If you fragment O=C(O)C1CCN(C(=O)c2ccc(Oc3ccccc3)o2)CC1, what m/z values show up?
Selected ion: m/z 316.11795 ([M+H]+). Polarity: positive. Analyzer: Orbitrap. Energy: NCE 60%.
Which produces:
30-100%: 95.04882, 187.03902, 131.04892, 103.05392. 5-30%: 77.03827, 67.05392, 53.03835, 51.02271. 0-5%: 105.03326, 84.08044, 159.04395, 111.00746.
